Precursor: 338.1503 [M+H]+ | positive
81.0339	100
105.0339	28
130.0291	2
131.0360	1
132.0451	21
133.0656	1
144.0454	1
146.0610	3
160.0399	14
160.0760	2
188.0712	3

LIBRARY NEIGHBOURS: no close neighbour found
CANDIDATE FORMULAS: C19H19N3O3 (+1.1 ppm), C17H21F2N3S (+1.8 ppm), C14H28ClN3S2 (+5.1 ppm); 50 CHNOPSFCl formulas within 10 ppm
FORMULA: C19H19N3O3
PRECURSOR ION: C19H20N3O3+
FRAGMENTS: 132.0451 C8H6NO+; 105.0339 C7H5O+; 81.0339 C5H5O+
SMILES: CCOc1ccc2cc(C(=O)N(CCC#N)Cc3ccco3)[nH]c2c1
INSTRUMENT: Bruker timsTOF Pro 2
COLLISION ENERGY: 60 eV
CCS: 182.1
